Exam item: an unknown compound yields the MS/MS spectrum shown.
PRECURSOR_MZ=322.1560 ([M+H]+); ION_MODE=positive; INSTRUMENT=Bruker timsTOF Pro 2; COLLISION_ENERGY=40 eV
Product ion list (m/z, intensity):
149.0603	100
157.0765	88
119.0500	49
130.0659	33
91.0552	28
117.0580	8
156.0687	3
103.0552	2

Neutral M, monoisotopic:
321.1477
Parent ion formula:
C19H20N3O2+
Formula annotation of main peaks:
157.0765 C10H9N2+; 149.0603 C9H9O2+; 130.0659 C9H8N+; 119.0500 C8H7O+; 91.0552 C7H7+
Formula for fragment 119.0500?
C8H7O+
Anyone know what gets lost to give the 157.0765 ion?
C9H11NO2
Motif-indicating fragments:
91.0552 = benzyl/tropylium
Predicted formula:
C19H19N3O2
Q: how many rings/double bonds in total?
12
Which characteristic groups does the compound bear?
amide, methoxy, benzene ring, pyrazole
Output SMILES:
COCc1ccccc1C(=O)NCc1ccccc1-n1cccn1
Substance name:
2-(methoxymethyl)-N-{[2-(1H-pyrazol-1-yl)phenyl]methyl}benzamide
